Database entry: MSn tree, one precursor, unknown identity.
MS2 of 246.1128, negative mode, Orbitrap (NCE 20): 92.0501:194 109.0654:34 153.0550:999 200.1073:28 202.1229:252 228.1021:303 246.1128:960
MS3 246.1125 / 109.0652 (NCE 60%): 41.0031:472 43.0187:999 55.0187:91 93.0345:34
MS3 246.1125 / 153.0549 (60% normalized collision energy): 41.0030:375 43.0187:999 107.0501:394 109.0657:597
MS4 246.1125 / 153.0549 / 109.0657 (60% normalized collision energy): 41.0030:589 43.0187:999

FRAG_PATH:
C14H16NO3-, minus C7H7NO2 gives C7H9O-
C14H16NO3-, minus C6H7N gives C8H9O3-, minus CO2 gives C7H9O-
So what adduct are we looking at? [M-H]-
Identify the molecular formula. C14H17NO3
Deduced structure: O=C(O)C1CCCCC1C(=O)Nc1ccccc1
What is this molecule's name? 2-(phenylcarbamoyl)cyclohexane-1-carboxylic Acid
